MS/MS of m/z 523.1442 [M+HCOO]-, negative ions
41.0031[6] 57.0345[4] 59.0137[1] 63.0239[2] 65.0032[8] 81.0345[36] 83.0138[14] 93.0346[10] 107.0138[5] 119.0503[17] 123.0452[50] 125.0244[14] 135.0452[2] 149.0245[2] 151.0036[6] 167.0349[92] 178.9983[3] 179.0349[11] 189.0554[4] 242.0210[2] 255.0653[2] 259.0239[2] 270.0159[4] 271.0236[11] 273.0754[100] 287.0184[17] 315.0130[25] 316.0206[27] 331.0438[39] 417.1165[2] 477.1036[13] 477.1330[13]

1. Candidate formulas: C21H32Cl2N2O4S (0.0 ppm), C30H23ClN2O2 (+2.5 ppm), C17H30ClF6O4P (-3.0 ppm), C23H26O11 (-3.2 ppm), C10H24F6N10OS2 (-4.2 ppm); 185 CHNOPSFCl formulas within 5 ppm
2. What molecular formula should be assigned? C23H26O11
3. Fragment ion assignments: 273.0754 C15H13O5-; 167.0349 C8H7O4-; 123.0452 C7H7O2-
4. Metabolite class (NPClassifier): Shikimates and Phenylpropanoids / Flavonoids / Chalcones
5. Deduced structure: CC(=O)OCC1OC(Oc2cc(O)cc(O)c2C(=O)CCc2ccc(O)cc2)C(O)C(O)C1O
6. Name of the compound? 1-[2-(6-O-Acetyl-beta-D-glucopyranosyloxy)-4,6-dihydroxyphenyl]-3-(4-hydroxyphenyl)-1-propanone
7. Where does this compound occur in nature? Kalmia procumbens
8. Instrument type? Orbitrap ID-X, MSn scans merged into one pseudo-MS2
9. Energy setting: NCE 15/20/40/60 merged
